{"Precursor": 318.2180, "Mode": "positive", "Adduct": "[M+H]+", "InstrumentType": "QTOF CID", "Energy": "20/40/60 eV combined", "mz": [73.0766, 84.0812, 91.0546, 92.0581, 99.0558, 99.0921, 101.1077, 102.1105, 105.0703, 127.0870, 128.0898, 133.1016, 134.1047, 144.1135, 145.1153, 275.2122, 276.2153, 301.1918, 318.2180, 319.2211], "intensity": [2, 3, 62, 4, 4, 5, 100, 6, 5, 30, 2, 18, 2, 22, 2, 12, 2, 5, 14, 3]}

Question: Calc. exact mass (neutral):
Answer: 317.2103
Question: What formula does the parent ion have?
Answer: C18H28N3O2+
Question: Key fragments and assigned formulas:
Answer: 301.1918 C18H25N2O2+, 275.2122 C17H27N2O+, 144.1135 C6H14N3O+, 133.1016 C10H13+, 127.0870 C6H11N2O+, 105.0703 C8H9+, 101.1077 C5H13N2+, 91.0546 C7H7+
Question: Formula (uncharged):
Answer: C18H27N3O2
Question: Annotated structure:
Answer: CC(C)C(CC(=O)N1CCCN(C(N)=O)CC1)c1ccccc1
